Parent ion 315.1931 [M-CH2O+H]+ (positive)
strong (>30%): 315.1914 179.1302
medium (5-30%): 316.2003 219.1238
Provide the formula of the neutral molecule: C17H24N6O2
Identify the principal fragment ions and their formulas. 219.1238 C11H15N4O+, 179.1302 C9H15N4+
Structure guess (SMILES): COC1CC(c2nc(C3CC3)n[nH]2)N(C(=O)Cn2nc(C)cc2C)C1
Which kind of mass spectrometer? Bruker timsTOF Pro 2
Collision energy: 20 eV
CCS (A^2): 175.1
